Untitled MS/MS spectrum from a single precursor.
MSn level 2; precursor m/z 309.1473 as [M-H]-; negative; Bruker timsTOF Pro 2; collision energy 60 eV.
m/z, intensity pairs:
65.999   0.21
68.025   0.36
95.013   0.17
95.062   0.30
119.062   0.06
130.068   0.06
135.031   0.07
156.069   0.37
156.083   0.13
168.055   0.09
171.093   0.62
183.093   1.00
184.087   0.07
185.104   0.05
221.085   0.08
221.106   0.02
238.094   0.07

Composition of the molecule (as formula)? C16H18N6O
Write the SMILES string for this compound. N(C(=O)c1c[nH]nn1)C(C)c1ccc(-n2nc(C)cc2C)cc1
